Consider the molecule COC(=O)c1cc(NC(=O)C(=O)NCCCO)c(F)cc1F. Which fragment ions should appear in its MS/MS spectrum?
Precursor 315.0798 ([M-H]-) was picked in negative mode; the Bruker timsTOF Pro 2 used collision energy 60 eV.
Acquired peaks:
87.0124 61
107.0183 94
108.0269 3
113.9989 21
127.0243 31
135.0127 100
149.0176 3
150.0238 37
151.0070 7
209.0390 2
